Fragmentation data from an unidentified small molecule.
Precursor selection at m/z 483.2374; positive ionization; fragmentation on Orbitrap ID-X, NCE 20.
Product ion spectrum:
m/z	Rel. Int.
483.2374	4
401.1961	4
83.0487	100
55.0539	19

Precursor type [M+H-H2O]+; M(neutral) = 483.2374 + 17.0033 = 500.2407 Da.
My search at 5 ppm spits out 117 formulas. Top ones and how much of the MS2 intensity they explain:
C14H30F6N10O3 +0.1 ppm, 100%
C18H34F2N6O8 +0.1 ppm, 100%
C26H38F2O5S -0.2 ppm, 100%
C22H29FN10O3 -0.2 ppm, 100%
C28H36O8 -0.7 ppm, 100%
Fragment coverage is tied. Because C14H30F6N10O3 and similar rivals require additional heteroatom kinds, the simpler C28H36O8 is chosen (-0.7 ppm; RDBE 11).
Subformula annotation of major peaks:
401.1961 C23H29O6+, loss of C5H6O
83.0487 C5H7O+, loss of C23H28O6
55.0539 C4H7+, loss of C24H28O7
Fragment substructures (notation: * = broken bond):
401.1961 *c1c(OC)c(OC)cc2c1-c1c(cc(OC)c(OC)c1OC)CC(C)(O)C(C)C2
83.0487 *C(=O)C(C)=CC
55.0539 *C(C)=CC
Assign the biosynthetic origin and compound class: Shikimates and Phenylpropanoids; Lignans
Verdict: CC=C(C)C(=O)Oc1c(OC)c(OC)cc2c1-c1c(cc(OC)c(OC)c1OC)CC(C)(O)C(C)C2 (formula C28H36O8).
